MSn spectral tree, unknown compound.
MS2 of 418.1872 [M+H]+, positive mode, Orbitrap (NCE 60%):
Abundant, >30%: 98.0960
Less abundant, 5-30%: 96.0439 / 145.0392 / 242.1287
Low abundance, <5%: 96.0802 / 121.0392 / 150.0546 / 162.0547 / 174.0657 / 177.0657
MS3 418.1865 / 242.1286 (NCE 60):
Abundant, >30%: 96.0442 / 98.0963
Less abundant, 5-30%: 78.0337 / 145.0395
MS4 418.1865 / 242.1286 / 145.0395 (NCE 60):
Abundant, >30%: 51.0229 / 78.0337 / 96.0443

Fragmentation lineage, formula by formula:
C23H24N5O3+, minus C9H8N2O2 gives C14H16N3O+, minus C6H11N gives C8H5N2O+
{"formula": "C23H23N5O3", "smiles": "COc1ccc2c(=O)n(CC3CCN(c4cc(=O)n5ccccc5n4)CC3)cnc2c1", "name": "7-methoxy-3-[(1-{4-oxo-4H-pyrido[1,2-a]pyrimidin-2-yl}piperidin-4-yl)methyl]-3,4-dihydroquinazolin-4-one"}
